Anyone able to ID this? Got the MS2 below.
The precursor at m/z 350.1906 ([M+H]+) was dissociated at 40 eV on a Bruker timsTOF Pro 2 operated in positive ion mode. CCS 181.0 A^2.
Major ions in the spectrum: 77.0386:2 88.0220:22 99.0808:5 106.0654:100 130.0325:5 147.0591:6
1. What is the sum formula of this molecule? C18H27N3O2S
2. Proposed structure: CN(CCc1ccncc1)C(=O)C1CSCN1C(=O)CC(C)(C)C
